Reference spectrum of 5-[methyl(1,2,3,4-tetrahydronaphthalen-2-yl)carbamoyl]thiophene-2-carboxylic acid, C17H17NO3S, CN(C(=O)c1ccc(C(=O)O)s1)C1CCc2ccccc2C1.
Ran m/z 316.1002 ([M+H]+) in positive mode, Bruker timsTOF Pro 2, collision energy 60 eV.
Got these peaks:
peak|m/e|RelativeIntensity|annotation
1|91.0548|100|C7H7+
2|103.0549|4|C8H7+
3|110.9907|6|C5H3OS+
4|115.0551|13|C9H7+
5|116.0628|23|C9H8+
6|128.0626|4|C10H8+
7|129.0705|13|C10H9+
8|131.0866|23|C10H11+
9|154.9809|6|C6H3O3S+
